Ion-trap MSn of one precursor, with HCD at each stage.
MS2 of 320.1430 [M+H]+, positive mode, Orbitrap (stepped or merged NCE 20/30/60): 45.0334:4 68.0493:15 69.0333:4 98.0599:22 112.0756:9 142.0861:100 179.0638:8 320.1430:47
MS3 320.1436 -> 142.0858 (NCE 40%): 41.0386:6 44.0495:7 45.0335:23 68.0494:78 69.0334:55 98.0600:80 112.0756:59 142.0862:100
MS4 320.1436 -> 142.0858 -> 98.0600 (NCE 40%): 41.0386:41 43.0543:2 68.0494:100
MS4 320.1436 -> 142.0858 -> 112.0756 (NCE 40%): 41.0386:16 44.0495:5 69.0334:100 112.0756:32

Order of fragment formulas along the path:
C16H22N3O2S+ -(C9H10N2S)-> C7H12NO2+ -(C2H4O)-> C5H8NO+
C16H22N3O2S+ -(C9H10N2S)-> C7H12NO2+ -(CH2O)-> C6H10NO+
Question: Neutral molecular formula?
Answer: C16H21N3O2S
Question: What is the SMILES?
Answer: O1CCC(C(=O)NCCn2nc(C)c(-c3cccs3)c2C)C1
